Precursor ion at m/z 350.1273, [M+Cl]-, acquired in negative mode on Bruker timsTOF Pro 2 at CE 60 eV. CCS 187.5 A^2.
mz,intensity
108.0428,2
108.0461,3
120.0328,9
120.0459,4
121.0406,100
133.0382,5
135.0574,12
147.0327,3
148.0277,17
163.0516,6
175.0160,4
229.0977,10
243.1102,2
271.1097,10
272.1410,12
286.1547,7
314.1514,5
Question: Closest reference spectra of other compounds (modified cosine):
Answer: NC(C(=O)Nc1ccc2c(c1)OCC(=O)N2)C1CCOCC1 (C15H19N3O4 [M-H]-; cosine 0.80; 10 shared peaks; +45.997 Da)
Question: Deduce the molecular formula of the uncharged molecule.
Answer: C17H21N3O3
Question: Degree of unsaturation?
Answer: 9
Question: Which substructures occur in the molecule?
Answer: amide; lactam; secondary amine; benzene ring; pyrrolidine
Question: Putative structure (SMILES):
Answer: c1cc2c(cc1NC(=O)C13CCCCC1CNC3)OCC(=O)N2
